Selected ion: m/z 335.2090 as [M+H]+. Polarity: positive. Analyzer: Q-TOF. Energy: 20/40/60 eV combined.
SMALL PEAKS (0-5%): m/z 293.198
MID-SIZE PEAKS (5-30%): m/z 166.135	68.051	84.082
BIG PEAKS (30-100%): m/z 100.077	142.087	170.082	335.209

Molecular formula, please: C17H26N4O3
Compound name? 1-[(2R,4S)-4-methoxy-2-[3-(4-methyl-1H-pyrazol-1-yl)piperidine-1-carbonyl]pyrrolidin-1-yl]ethan-1-one
Resolved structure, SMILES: COC1CC(C(=O)N2CCCC(n3cc(C)cn3)C2)N(C(C)=O)C1
